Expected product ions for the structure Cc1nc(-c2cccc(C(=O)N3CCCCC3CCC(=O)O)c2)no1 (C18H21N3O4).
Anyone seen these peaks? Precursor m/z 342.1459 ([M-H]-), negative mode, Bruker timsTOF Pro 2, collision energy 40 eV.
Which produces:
high: 256.1437 [C15H18N3O-]	83.0244 [C3H3N2O-]. mid: 257.1520 [C15H19N3O-]	226.0971 [C13H12N3O-].
CCS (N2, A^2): 193.9
